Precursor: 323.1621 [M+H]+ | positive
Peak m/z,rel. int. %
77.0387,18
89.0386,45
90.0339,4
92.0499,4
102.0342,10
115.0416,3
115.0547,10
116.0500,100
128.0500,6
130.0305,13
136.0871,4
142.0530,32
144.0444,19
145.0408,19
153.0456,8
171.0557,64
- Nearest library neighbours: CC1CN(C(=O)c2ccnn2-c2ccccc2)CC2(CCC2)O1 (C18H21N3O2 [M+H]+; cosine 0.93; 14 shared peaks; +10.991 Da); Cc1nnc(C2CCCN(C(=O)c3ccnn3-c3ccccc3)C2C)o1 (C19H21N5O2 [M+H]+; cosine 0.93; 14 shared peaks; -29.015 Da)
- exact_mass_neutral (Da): 322.1542
- Formulas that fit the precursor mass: C9H20ClFN10 (+1.0 ppm), C17H18N6O (+1.9 ppm), C9H22F4N6S (-4.5 ppm), C14H28ClN2O2P (-8.9 ppm), C16H25F3OS (-9.3 ppm); 39 CHNOPSFCl formulas within 10 ppm
- Proposed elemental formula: C17H18N6O
- PRECURSOR_FORMULA: C17H19N6O+
- Which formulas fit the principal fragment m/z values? 171.0557 C10H7N2O+, 153.0456 C10H5N2+, 145.0408 C8H5N2O+, 142.0530 C9H6N2+, 136.0871 C7H10N3+, 128.0500 C9H6N+, 92.0499 C6H6N+, 77.0387 C6H5+
- Motif-indicating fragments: 77.0387 = phenyl
- Putative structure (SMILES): O=C(c1ccnn1-c1ccccc1)N1CCCC(c2nnc[nH]2)C1
- Instrument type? Bruker timsTOF Pro 2
- Which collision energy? 60 eV
- CCS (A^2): 171.9
